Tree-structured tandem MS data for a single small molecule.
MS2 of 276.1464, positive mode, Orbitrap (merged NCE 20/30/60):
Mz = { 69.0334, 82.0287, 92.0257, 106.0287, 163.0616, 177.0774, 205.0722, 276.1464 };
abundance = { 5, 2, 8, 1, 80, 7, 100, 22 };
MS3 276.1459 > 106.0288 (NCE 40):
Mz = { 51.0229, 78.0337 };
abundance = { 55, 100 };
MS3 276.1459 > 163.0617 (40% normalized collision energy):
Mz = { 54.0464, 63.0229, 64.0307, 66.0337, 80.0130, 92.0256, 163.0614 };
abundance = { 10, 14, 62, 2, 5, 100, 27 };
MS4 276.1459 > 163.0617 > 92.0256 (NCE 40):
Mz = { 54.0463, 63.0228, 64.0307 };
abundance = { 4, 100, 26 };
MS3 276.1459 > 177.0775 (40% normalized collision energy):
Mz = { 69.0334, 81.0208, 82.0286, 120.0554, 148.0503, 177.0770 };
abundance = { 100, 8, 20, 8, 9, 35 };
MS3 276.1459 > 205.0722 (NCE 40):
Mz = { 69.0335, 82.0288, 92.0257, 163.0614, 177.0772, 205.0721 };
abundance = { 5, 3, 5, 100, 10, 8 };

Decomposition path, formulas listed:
C13H18N5O2+ -(C6H11NO)-> C7H7N4O+ -(CH3N4)-> C6H4O+
C13H18N5O2+ -(C5H9NO)-> C8H9N4O+
C13H18N5O2+ -(C4H9N)-> C9H9N4O2+
Which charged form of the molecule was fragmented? [M+H]+
Which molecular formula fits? C13H17N5O2
Putative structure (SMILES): COc1ccc2nnc(CCC(=O)N3CCCC3)n2n1
